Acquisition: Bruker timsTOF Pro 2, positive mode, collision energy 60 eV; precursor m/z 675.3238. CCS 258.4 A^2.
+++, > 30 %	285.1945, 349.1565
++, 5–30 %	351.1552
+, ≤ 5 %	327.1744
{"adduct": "[2M+Na]+", "neutral_mass": "326.1664", "formula": "C16H26N2O3S", "smiles": "CN(C(=O)CN1C2CC3CCC2(CS1(=O)=O)C3(C)C)C1CC1"}
